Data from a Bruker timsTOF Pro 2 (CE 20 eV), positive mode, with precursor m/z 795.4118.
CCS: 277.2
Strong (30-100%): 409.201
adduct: [2M+Na]+
formula: C24H26N4O
